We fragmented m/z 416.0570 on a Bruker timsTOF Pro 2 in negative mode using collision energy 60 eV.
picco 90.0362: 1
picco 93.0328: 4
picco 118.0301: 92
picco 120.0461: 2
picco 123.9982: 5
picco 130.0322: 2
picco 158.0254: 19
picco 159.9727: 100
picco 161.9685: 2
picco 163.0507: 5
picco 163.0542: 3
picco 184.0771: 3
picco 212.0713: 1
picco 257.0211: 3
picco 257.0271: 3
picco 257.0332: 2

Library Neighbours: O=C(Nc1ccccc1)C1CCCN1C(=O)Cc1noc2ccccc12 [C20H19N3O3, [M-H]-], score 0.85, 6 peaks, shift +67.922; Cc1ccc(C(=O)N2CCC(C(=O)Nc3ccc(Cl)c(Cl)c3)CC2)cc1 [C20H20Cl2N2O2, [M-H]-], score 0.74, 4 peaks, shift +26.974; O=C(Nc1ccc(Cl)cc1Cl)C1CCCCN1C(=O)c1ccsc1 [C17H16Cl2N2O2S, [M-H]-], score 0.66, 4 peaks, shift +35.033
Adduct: [M-H]-
Formula: C20H17Cl2N3O3
Fragments: 257.0271 C11H11Cl2N2O-; 159.9727 C6H4Cl2N-; 118.0301 C7H4NO-; 93.0328 C6H5O-
Smiles: O=C(Nc1ccc(Cl)cc1Cl)C1CCCN1C(=O)Cc1noc2ccccc12
